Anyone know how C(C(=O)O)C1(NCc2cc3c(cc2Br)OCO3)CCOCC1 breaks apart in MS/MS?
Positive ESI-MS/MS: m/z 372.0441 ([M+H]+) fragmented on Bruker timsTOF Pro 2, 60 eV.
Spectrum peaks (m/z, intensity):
77.039/5% "C6H5+",78.047/19% "C6H6+",134.037/5% "C8H6O2+",154.949/25% "C6H4Br+",156.965/13% "C6H6Br+",182.945/16% "C7H4BrO+",212.955/100% "C8H6BrO2+"
CCS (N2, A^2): 172.1
